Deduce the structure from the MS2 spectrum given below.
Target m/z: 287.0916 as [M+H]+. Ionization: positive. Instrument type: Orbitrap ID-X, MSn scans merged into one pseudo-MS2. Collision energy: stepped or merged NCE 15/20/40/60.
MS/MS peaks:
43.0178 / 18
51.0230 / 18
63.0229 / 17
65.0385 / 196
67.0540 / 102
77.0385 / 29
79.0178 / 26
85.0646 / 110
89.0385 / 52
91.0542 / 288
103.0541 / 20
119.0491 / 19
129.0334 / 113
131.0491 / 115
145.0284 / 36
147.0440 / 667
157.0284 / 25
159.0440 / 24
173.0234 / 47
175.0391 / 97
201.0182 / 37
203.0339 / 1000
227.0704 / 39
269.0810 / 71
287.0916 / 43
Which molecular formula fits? C16H14O5. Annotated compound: Heraclenin. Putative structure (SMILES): CC1(C)OC1COc1c2occc2cc2ccc(=O)oc12. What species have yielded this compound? Prangos uloptera, Ammi majus, Stauranthus perforatus, Phebalium filifolium and others.
